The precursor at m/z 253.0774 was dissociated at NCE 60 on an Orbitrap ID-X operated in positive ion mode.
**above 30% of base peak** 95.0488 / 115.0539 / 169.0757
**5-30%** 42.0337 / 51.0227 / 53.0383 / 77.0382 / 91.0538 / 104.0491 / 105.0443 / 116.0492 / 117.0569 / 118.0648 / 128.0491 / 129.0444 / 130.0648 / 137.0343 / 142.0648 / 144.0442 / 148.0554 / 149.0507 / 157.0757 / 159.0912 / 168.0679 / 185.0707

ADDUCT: [M+H]+
FORMULA: C12H10F2N2O2
NAME: 5-(difluoromethyl)-3-methyl-1-phenyl-1H-pyrazole-4-carboxylic acid
SMILES: Cc1nn(-c2ccccc2)c(C(F)F)c1C(=O)O
